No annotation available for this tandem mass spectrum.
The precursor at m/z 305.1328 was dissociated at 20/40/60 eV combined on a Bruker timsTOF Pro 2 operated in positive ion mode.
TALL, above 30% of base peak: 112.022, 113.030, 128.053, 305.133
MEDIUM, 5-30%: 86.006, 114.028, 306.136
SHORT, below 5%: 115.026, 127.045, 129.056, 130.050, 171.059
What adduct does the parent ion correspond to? [M+H]+. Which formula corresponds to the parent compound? C16H20N2O2S. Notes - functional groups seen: amide, alcohol, benzene ring, thiazole. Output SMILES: CC(C)c1ncc(C(=O)NC(CO)Cc2ccccc2)s1. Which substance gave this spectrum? N-(1-hydroxy-3-phenylpropan-2-yl)-2-(propan-2-yl)-1,3-thiazole-5-carboxamide.
